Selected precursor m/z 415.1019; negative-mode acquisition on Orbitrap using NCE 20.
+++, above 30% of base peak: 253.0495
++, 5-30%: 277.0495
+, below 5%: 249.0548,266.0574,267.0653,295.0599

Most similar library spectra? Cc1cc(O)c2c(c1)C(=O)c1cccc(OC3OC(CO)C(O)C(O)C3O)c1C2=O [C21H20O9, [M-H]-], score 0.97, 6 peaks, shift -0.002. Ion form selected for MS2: [M-H]-. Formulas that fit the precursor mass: C16H14F2N10S (0.0 ppm), C15H29O7PS2 (-0.1 ppm), C16H20F4O8 (-0.6 ppm), C10H21F4N4O7P (+1.9 ppm), C21H20O9 (-3.7 ppm); 118 CHNOPSFCl formulas within 5 ppm. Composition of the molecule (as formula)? C21H20O9. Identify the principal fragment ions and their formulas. 295.0599 C17H11O5-, 277.0495 C17H9O4-, 267.0653 C16H11O4-, 253.0495 C15H9O4-, 249.0548 C16H9O3-. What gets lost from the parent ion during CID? C6H10O5 (an anhydrohexose) to 253.0495. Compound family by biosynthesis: Polyketides > Polycyclic aromatic polyketides. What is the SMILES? Cc1cc(OC2OC(CO)C(O)C(O)C2O)c2c(c1)C(=O)c1cccc(O)c1C2=O. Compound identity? Chrysophanein. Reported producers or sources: Picramnia latifolia.
